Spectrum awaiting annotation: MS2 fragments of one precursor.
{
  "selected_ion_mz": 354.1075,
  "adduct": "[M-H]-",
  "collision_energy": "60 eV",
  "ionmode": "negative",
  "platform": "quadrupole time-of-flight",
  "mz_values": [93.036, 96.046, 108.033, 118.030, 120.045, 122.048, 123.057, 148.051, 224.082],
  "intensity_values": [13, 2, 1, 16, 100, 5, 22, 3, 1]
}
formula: C16H16F3N3O3
smiles: Cc1nc(C(=O)NCc2ccc(OCC(F)(F)F)cc2)c(=O)[nH]c1C
name: 5,6-dimethyl-3-oxo-N-{[4-(2,2,2-trifluoroethoxy)phenyl]methyl}-3,4-dihydropyrazine-2-carboxamide
